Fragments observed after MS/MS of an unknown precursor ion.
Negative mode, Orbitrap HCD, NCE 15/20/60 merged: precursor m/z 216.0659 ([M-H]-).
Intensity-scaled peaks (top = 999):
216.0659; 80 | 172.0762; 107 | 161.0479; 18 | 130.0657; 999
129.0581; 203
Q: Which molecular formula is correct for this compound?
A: C12H11NO3
Q: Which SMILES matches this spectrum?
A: Cc1ccccc1-c1noc(C)c1C(=O)O
